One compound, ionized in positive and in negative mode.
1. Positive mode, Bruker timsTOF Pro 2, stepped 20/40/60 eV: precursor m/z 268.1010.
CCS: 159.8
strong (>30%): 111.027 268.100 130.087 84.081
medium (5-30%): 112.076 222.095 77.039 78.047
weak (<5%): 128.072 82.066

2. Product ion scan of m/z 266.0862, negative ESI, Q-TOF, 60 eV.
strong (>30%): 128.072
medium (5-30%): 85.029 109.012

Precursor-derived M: 267.0937 from 268.1010 as [M+H]+; 267.0935 from 266.0862 as [M-H]-.
Which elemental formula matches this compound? C13H17NO3S. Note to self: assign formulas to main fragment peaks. from the [M-H]- precursor, 128.072 C6H10NO2-, 109.012 C6H5S-, 85.029 C4H5O2-. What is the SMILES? Cc1ccc(CC(=O)N2CCC(C)(C(=O)O)C2)s1.
